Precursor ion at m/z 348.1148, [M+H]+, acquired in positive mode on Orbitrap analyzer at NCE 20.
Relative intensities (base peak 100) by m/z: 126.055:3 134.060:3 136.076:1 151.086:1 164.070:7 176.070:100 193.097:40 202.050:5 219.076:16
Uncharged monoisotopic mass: 347.1081
Possible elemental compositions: C22H18ClNO (-0.5 ppm), C17H15F2N3O3 (-1.8 ppm), C8H17F3N7O3P (-2.1 ppm), C9H17ClF3N7O2 (-2.6 ppm); 45 CHNOPSFCl formulas within 5 ppm
Which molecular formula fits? C17H15F2N3O3
Identify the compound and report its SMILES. Cc1noc(C)c1-c1ccc(CNC(=O)Nc2c(F)cccc2F)o1
